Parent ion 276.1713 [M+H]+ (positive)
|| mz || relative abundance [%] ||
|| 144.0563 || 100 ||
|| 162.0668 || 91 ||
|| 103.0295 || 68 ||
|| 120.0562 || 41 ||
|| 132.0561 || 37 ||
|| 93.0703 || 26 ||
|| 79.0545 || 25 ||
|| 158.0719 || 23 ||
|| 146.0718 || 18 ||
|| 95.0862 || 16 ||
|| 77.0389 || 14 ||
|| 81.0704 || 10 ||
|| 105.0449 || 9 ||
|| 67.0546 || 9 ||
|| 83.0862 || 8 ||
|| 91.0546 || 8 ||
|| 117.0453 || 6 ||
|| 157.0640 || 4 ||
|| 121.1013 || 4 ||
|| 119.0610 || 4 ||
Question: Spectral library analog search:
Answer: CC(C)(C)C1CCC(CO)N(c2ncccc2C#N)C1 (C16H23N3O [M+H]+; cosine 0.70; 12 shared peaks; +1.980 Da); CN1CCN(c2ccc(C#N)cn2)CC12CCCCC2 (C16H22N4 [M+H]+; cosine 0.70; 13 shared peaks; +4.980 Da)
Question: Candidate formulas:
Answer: C15H21N3O2 (+2.3 ppm), C13H26NO3P (-3.7 ppm), C10H22ClN7 (+5.5 ppm), C8H18FN9O (+8.0 ppm); 9 CHNOPSFCl formulas within 10 ppm
Question: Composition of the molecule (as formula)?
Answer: C15H21N3O2
Question: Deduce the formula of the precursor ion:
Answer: C15H22N3O2+
Question: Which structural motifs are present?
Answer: alcohol; nitrile; pyridine
Question: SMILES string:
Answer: N#Cc1ccc(NC(CO)C(O)C2CCCCC2)nc1
Question: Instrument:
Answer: Bruker timsTOF Pro 2
Question: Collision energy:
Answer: 40 eV
Question: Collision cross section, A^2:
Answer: 171.6
